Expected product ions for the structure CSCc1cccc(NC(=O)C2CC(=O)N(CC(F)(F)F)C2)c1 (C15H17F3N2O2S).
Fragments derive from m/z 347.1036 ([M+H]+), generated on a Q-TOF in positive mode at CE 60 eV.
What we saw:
peaks:
- [77.0387, 58]
- [79.0540, 71]
- [91.0545, 100]
- [92.0307, 40]
- [96.0447, 38]
- [106.0657, 52]
- [110.0216, 69]
- [112.0372, 57]
- [138.0528, 65]
- [142.0652, 36]
- [146.0420, 98]
- [166.0479, 62]
Collision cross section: 174.7
